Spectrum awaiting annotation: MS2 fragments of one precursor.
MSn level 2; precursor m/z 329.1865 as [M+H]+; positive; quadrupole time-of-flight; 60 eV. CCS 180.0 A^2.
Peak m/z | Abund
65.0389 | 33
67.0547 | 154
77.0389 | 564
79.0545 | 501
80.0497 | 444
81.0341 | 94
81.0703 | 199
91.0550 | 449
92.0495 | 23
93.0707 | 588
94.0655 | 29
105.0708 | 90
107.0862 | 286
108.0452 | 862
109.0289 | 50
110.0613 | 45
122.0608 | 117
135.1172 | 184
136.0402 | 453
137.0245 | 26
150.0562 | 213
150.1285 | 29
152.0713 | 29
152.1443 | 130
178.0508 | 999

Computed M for [M+H]+: 329.1865 - 1.0073 = 328.1792
37 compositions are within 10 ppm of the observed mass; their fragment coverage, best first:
C19H24N2O3 +1.6 ppm, 100%
C14H25ClN6O +4.2 ppm, 100%
C13H25N6O2P +4.8 ppm, 100%
C12H24N8OS -0.5 ppm, 99%
Tied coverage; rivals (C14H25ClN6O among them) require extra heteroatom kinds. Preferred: C19H24N2O3, +1.6 ppm, RDBE 9.
Observed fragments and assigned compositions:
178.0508 C9H8NO3+, loss of C10H17N
136.0402 C7H6NO2+, loss of C12H19NO
108.0452 C6H6NO+, loss of C13H19NO2
93.0707 C7H9+, loss of C12H16N2O3
80.0497 C5H6N+, loss of C14H19NO3
79.0545 C6H7+, loss of C13H18N2O3
77.0389 C6H5+, loss of C13H20N2O3; phenyl
Fragment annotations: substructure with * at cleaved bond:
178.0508 *C(=O)c1cc(NC(C)=O)ccc1O
108.0452 *Nc1ccc(O)c(*)c1
Note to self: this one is CC(=O)Nc1ccc(O)c(C(=O)N2CC3CC4CC(C3)CC2C4)c1, C19H24N2O3.
